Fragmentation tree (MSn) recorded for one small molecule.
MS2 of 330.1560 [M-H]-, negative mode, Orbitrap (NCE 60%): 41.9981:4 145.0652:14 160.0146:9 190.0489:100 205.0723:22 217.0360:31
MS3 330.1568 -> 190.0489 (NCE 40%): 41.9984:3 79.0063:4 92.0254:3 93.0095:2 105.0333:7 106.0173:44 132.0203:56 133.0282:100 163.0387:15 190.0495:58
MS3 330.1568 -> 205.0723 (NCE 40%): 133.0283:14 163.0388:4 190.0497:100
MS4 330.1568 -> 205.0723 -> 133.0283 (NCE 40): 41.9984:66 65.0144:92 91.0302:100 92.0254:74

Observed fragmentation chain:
C16H20N5O3- -(C8H14NO)-> C8H6N4O2-
C16H20N5O3- -(C7H11NO)-> C9H9N4O2-
Candidate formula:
C16H21N5O3
Deduced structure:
Cn1c(=O)c2cc(NC(=O)CCC3CCNC3)cnc2n(C)c1=O
